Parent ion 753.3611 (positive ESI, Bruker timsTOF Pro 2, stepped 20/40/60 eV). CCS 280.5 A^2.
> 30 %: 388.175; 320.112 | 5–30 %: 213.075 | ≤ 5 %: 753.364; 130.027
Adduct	[2M+Na]+
Formula	C20H23N5O2
Fragments	388.175 C20H23N5NaO2+; 320.112 C15H15N5NaO2+; 213.075 C9H10N4NaO+
Smiles	Cc1cc(C)n2ncc(C(=O)NCc3cccnc3OC3CCCC3)c2n1
Name	N-{[2-(cyclopentyloxy)pyridin-3-yl]methyl}-5,7-dimethylpyrazolo[1,5-a]pyrimidine-3-carboxamide
